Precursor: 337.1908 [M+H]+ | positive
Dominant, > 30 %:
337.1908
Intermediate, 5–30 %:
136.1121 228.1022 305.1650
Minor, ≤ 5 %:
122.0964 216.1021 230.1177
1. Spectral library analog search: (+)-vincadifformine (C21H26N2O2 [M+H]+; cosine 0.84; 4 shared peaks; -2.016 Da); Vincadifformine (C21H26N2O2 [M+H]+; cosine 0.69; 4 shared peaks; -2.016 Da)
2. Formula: C21H24N2O2
3. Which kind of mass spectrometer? Orbitrap ID-X
4. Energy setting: NCE 20%
